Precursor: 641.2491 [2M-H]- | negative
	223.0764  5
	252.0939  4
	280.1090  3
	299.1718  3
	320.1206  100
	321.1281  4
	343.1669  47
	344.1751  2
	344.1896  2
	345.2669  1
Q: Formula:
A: C16H17F2N3O2
Q: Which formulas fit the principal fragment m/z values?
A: 280.1090 C16H14N3O2-
Q: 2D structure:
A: Cc1nc2cc(C(=O)N(CC(F)F)C3CCC3)ccc2c(=O)[nH]1
Q: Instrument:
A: Bruker timsTOF Pro 2
Q: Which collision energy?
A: stepped 20/40/60 eV
Q: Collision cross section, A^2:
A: 243.0
